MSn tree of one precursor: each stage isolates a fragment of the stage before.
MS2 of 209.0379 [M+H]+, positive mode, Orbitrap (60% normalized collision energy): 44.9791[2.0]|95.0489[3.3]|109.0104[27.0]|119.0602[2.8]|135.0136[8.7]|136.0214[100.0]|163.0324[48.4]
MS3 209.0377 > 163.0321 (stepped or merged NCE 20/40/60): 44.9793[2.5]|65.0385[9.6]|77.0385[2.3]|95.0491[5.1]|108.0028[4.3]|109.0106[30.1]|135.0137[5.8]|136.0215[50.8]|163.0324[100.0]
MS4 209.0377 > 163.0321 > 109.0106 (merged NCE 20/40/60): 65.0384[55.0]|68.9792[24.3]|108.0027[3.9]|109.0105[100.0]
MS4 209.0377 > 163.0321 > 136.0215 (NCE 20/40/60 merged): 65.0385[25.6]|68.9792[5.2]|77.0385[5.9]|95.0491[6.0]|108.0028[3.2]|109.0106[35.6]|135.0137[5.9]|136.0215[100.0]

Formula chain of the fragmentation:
C9H9N2O2S+ -(CH2O2)-> C8H7N2S+ -(C2H2N2)-> C6H5S+
C9H9N2O2S+ -(CH2O2)-> C8H7N2S+ -(CHN)-> C7H6NS+
Give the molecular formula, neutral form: C9H8N2O2S
Top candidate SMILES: O=C(O)CNc1nc2ccccc2s1
